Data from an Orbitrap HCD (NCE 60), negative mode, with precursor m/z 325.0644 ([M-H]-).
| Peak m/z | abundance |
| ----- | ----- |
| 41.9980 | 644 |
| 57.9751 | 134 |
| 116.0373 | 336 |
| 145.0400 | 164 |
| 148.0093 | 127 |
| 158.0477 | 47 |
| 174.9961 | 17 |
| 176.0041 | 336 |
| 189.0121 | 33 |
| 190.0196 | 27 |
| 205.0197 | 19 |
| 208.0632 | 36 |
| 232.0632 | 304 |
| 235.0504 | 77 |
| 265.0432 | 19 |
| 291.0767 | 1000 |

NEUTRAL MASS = 326.0725
PRECURSOR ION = C17H13N2O3S-
FRAGMENTS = 176.0041 C8H4N2OS-; 116.0373 C7H4N2-; 41.9980 CNO-
DIAGNOSTIC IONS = 41.9980 = cyanate
FORMULA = C17H14N2O3S
RDBE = 12
GROUPS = ester, methoxy, thioether, benzene ring, pyrimidine
SMILES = COC(=O)c1ccc(CSc2nc(=O)c3ccccc3[nH]2)cc1
